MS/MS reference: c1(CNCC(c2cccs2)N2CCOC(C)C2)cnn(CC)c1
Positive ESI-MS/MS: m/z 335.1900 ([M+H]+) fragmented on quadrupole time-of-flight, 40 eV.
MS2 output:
n|Peak m/z|I(rel) [%]
1|81.0449|29
2|97.0108|100
3|109.0763|94
4|111.0265|4
5|205.0798|5
